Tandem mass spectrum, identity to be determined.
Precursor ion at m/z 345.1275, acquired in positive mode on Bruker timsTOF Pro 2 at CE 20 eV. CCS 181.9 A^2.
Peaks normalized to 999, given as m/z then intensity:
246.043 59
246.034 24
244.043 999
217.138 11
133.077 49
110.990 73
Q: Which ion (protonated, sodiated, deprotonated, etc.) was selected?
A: [M+H]+
Q: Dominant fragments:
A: 244.043 C13H10NO2S+; 133.077 C8H9N2+; 110.990 C5H3OS+
Q: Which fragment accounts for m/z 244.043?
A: C13H10NO2S+
Q: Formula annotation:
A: C18H20N2O3S
Q: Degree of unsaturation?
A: 10
Q: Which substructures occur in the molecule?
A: amide, benzene ring, thiophene
Q: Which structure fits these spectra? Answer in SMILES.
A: N(C(=O)c1ccccc1N(C)C(=O)c1cccs1)C1CCOCC1
